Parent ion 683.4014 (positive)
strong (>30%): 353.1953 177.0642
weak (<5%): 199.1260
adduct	[2M+Na]+
formula	C18H26N4O2
precursor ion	C36H52N8NaO4+
smiles	CC1(CNC(=O)N2CCCN(c3ccccc3)CC2)CCC(=O)N1
instrument	Bruker timsTOF Pro 2
collision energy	60 eV
ccs	245.9
